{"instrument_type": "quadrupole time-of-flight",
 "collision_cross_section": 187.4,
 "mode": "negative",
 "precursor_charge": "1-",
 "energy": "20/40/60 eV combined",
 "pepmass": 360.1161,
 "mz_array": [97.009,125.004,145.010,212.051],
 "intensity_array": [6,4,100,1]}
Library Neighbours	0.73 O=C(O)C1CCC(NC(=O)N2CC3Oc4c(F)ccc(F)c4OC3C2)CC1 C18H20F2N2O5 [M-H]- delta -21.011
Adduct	[M-H]-
Neutral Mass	361.1238
Formula	C18H17F2N3O3
Groups	urea, benzene ring, pyridine, pyrrolidine, aryl fluoride
Smiles	Cc1cnccc1CNC(=O)N1CC2Oc3c(F)ccc(F)c3OC2C1
